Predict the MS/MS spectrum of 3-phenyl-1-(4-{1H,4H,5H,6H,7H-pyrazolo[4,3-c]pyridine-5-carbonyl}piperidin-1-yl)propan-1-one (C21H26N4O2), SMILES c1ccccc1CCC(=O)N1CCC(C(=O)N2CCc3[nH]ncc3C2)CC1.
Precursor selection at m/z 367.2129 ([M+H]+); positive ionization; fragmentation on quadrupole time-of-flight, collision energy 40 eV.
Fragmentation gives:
84.0809 23
105.0704 29
109.0765 8
112.0761 100
124.0873 43
200.1186 17
218.1298 16
235.1559 15
Collision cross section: 190.4
